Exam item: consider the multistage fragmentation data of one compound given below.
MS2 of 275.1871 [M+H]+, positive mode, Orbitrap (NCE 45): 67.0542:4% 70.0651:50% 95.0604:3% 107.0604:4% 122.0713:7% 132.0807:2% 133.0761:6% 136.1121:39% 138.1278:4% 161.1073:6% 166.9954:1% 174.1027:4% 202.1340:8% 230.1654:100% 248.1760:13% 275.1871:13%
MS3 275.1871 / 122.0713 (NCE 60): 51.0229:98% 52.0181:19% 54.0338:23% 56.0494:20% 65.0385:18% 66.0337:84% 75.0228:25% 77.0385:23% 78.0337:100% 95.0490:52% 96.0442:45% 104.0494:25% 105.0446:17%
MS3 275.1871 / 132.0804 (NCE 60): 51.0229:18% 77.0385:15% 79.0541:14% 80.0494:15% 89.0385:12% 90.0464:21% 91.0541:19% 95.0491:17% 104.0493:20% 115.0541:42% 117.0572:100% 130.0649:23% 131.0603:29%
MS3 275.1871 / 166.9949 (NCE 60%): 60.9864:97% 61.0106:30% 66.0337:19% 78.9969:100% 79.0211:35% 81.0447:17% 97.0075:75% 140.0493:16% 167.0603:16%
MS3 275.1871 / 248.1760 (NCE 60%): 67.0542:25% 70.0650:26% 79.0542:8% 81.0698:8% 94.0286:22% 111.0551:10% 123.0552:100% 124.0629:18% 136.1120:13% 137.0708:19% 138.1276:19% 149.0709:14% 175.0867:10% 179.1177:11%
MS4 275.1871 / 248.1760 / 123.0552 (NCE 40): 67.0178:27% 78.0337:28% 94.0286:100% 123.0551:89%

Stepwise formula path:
C15H23N4O+, minus C9H15NO gives C6H8N3+
C15H23N4O+, minus C6H13N3O gives C9H10N+
C15H23N4O+, minus CHN gives C14H22N3O+, minus C8H15N gives C6H7N2O+
Which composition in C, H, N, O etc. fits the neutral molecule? C15H22N4O. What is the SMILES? NC(=O)c1cc(N2CCC(C3CCCN3)CC2)ccn1.
